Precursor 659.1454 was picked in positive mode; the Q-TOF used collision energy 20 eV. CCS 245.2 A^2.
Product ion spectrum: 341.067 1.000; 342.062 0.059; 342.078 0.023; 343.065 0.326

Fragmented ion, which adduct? [2M+Na]+. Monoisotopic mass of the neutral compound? 318.0771. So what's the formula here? C16H15ClN2O3.
